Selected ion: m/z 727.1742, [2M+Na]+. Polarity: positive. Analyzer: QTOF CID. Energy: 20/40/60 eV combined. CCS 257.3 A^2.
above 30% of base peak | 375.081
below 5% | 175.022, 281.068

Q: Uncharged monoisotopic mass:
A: 352.0915
Q: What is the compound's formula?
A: C16H20N2O3S2
